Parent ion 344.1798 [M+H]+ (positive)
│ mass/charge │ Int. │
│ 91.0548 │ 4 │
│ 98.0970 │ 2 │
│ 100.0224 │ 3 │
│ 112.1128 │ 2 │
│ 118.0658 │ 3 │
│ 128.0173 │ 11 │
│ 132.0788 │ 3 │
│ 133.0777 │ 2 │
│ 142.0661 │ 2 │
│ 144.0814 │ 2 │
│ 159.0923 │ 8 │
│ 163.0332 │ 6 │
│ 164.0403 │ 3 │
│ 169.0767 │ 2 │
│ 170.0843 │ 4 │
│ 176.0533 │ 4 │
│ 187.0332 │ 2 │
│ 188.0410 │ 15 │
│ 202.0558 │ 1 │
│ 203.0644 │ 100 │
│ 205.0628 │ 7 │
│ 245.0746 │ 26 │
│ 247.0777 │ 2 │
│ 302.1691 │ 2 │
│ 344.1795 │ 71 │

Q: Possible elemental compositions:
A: C15H28ClF2NO3 (-0.2 ppm), C19H25N3OS (+2.0 ppm), C16H23F6N (-2.8 ppm), C18H30ClNOS (-3.3 ppm); 42 CHNOPSFCl formulas within 10 ppm
Q: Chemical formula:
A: C19H25N3OS
Q: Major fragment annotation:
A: 245.0746 C13H13N2OS+; 203.0644 C11H11N2S+; 188.0410 C10H8N2S+; 176.0533 C10H10NS+; 91.0548 C7H7+
Q: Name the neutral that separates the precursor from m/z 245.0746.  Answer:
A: C6H13N
Q: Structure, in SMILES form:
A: CC(=O)N(c1ccc(C)cc1)c1nc(CN2CCCC(C)C2)cs1
Q: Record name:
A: N-(4-methylphenyl)-N-{4-[(3-methylpiperidin-1-yl)methyl]-1,3-thiazol-2-yl}acetamide
Q: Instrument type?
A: Bruker timsTOF Pro 2
Q: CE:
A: 20/40/60 eV combined
Q: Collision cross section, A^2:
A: 179.1
